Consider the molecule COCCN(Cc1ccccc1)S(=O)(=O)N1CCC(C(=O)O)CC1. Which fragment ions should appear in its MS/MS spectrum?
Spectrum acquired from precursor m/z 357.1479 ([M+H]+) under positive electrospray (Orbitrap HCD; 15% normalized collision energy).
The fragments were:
strong (>30%): 91.0538 [C7H7+]
medium (5-30%): 128.0702 [C6H10NO2+] 265.0851 [C9H17N2O5S+] 357.1475 [C16H25N2O5S+]
